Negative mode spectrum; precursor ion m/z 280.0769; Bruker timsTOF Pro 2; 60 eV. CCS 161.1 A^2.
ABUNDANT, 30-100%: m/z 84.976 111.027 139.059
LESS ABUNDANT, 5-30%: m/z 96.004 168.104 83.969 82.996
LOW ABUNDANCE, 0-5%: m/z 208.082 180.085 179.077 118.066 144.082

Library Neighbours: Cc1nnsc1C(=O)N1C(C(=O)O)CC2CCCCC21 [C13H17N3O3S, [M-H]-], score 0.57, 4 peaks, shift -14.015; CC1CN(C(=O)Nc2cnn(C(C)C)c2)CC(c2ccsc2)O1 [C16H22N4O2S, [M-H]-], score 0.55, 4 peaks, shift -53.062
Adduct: [M-H]-
Candidate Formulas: C12H15N3O3S (+2.7 ppm), C11H20ClNO3S (-3.8 ppm), C10H12FN7S (-6.1 ppm); 32 CHNOPSFCl formulas within 10 ppm
Formula: C12H15N3O3S
Fragments: 168.104 C9H14NO2-, 118.066 C8H8N-
Smiles: O=C(O)C1CC2CCCCC2N1C(=O)c1cnns1
